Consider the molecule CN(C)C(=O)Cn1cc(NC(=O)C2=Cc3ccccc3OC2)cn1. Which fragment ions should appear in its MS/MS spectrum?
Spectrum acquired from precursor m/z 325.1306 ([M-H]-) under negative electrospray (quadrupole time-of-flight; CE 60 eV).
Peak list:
Mz: 77.0400; abundance: 4; id: C6H5-
Mz: 103.0547; abundance: 21; id: C8H7-
Mz: 103.0618; abundance: 3
Mz: 108.0200; abundance: 12; id: C4H2N3O-
Mz: 117.0332; abundance: 4; id: C8H5O-
Mz: 130.0422; abundance: 26; id: C7H4N3-
Mz: 131.0505; abundance: 100; id: C9H7O-
Mz: 210.0665; abundance: 4; id: C12H8N3O-
Collision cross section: 185.1
